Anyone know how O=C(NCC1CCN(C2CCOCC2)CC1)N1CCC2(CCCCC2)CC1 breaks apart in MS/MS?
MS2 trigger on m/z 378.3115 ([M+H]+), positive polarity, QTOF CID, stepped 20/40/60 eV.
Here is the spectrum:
81.070  2 "C6H9+" | 95.086  3 "C7H11+" | 141.103  4 "C7H13N2O+" | 153.103  8 "C8H13N2O+" | 154.160  10 "C10H20N+"
180.139  11 "C11H18NO+" | 182.155  4 "C11H20NO+" | 225.161  100 "C12H21N2O2+" | 378.313  84 "C22H40N3O2+"
Ion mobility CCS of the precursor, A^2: 200.8
